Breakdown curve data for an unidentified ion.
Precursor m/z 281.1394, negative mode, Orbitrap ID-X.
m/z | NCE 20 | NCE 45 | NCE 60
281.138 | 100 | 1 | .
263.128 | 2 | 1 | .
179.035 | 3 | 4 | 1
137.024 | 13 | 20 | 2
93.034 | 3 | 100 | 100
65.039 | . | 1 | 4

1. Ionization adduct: [M-H]-
2. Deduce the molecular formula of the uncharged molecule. C15H22O5
3. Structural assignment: C(=O)(O)c1ccc(C(C)(O)CCCC(C)CO)c(O)c1
4. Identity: 12-Hydroxysydonic acid
